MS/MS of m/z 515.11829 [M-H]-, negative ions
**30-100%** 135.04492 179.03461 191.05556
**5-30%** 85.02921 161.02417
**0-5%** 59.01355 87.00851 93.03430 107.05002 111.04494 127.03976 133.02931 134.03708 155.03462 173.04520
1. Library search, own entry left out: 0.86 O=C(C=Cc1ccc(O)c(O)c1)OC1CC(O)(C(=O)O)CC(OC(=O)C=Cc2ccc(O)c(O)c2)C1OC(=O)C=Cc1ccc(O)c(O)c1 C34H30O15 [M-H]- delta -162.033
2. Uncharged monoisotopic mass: 516.1268
3. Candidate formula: C25H24O12
4. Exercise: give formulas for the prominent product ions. 191.05556 C7H11O6-; 179.03461 C9H7O4-; 161.02417 C9H5O3-; 135.04492 C8H7O2-; 85.02921 C4H5O2-
5. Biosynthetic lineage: Shikimates and Phenylpropanoids > Phenylpropanoids (C6-C3)
6. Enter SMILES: O=C(C=Cc1ccc(O)c(O)c1)OC1CC(O)(C(=O)O)CC(OC(=O)C=Cc2ccc(O)c(O)c2)C1O
7. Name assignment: Dicaffeoylquinic acid
8. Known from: Ipomoea batatas, Solidago canadensis, among others
9. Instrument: Orbitrap ID-X
10. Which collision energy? NCE 60%
